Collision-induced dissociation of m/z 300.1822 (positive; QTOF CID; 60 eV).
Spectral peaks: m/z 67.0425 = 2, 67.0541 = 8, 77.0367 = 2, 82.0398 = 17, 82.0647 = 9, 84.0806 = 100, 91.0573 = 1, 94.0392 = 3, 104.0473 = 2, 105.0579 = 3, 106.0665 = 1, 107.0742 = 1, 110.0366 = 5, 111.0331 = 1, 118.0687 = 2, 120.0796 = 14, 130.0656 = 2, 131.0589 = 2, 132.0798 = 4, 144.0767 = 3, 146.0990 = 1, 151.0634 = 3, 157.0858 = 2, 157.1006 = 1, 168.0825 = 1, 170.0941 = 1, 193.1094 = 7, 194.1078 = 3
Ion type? [M+H]+
Candidate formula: C16H21N5O
What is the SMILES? [nH]1cc(NC(=O)N2CCCC2CN(C)c2ccccc2)cn1
